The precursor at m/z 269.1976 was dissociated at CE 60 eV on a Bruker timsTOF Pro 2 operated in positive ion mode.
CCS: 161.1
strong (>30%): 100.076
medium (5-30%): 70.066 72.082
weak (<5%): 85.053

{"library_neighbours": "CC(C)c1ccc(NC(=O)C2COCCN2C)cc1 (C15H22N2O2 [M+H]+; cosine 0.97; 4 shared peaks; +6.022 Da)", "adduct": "[M+H]+", "candidate_formulas": "C13H24N4O2 (+1.5 ppm), C10H25FN4O3 (-2.8 ppm), C8H25ClN8 (+4.7 ppm)", "formula": "C13H24N4O2", "fragments": "100.076 C5H10NO+, 72.082 C4H10N+, 70.066 C4H8N+", "diagnostic_ions": "100.076 = methylene-morpholinium", "rdbe": "4", "groups": "methoxy, tertiary amine, morpholine", "smiles": "CCn1c(C)nnc1CN1CCOCC1CCOC"}
